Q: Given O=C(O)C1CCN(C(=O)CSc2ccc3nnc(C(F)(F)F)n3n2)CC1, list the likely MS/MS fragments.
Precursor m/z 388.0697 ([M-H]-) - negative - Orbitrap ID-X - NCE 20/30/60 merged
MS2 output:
+++ [30-100%]: 187.022. ++ [5-30%]: 88.000 / 159.016 / 232.002 / 233.010 / 258.989. + [0-5%]: 89.014 / 108.006.
